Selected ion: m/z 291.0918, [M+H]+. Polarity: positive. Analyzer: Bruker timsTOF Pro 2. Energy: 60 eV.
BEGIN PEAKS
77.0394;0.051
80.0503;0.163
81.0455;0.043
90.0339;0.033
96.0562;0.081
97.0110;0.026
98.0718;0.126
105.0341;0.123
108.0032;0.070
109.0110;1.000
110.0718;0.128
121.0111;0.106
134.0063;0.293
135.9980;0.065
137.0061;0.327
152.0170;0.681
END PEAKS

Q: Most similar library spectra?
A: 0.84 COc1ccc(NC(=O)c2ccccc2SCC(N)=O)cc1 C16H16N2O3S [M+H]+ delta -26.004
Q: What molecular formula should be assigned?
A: C13H14N4O2S
Q: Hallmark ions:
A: 105.0341 = benzoyl; 77.0394 = phenyl
Q: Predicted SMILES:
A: Cn1ccc(NC(=O)c2ccccc2SCC(N)=O)n1
